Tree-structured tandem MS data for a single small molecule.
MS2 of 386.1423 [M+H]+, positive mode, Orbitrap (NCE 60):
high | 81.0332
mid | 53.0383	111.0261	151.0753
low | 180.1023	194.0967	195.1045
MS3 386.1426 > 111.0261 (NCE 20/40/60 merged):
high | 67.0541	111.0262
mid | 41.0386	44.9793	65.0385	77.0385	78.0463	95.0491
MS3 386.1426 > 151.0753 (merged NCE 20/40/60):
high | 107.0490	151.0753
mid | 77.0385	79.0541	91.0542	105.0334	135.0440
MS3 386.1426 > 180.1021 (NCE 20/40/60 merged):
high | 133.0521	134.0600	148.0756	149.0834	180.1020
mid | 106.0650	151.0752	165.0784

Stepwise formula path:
C21H24NO4S+ -(C15H17NO4)-> C6H7S+
C21H24NO4S+ -(C12H13NO2S)-> C9H11O2+
C21H24NO4S+ -(C11H10O2S)-> C10H14NO2+
FORMULA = C21H23NO4S
SMILES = COc1ccc(CC(=O)N(CCc2cccs2)Cc2ccco2)cc1OC
